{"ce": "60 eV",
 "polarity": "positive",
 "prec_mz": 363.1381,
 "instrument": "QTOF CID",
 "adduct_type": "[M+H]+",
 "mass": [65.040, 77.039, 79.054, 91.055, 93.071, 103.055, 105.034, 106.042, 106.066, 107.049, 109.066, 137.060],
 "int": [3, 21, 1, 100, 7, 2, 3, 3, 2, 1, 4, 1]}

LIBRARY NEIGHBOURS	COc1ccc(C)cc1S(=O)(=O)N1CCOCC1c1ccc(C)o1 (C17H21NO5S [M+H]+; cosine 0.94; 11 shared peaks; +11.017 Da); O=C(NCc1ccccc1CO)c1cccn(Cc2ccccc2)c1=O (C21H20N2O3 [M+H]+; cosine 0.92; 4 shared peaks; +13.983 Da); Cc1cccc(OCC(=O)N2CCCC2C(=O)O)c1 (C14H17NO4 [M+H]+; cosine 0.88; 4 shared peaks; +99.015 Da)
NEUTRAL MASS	362.1300
FORMULA	C18H22N2O4S
FRAGMENTS	109.066 C7H9O+, 106.042 C7H6O+, 93.071 C7H9+, 91.055 C7H7+, 77.039 C6H5+
NAME	2-(N-methyl-2-methoxy-5-methylbenzenesulfonamido)-N-(4-methylphenyl)acetamide
SMILES	COc1ccc(C)cc1S(=O)(=O)N(C)CC(=O)Nc1ccc(C)cc1
